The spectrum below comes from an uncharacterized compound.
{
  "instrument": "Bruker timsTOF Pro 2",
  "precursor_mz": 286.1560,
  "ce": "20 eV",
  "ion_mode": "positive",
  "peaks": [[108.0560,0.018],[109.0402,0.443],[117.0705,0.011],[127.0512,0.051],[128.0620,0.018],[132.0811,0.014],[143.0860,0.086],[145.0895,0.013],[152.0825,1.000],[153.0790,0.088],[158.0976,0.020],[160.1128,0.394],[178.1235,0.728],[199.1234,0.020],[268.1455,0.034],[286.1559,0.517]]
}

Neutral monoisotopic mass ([M+H]+): 286.1560 - 1.0073 = 285.1487 Da
Entry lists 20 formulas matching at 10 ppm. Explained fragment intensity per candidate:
C13H20FN3O3 -0.5 ppm, 92%
C16H19N3O2 +3.5 ppm, 98%
C13H23N3O2S -8.3 ppm, 92%
C9H16FN9O +8.9 ppm, 92%
C16H19N3O2 was retained as the molecular formula: +3.5 ppm, RDBE 9, best fragment agreement.
Formulas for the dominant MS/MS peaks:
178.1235 C11H16NO+, loss of C5H4N2O
160.1128 C11H14N+, loss of C5H6N2O2
152.0825 C7H10N3O+, loss of C9H10O
143.0860 C11H11+, loss of C5H9N3O2
109.0402 C5H5N2O+, loss of C11H15NO
Explained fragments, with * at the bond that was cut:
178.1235 *N1CCOC(C)(c2ccccc2)C1
109.0402 *C(=O)c1nc[nH]c1C
Confirmed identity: 2-methyl-4-(5-methyl-1H-imidazole-4-carbonyl)-2-phenylmorpholine, C16H19N3O2, Cc1[nH]cnc1C(=O)N1CCOC(C)(c2ccccc2)C1
The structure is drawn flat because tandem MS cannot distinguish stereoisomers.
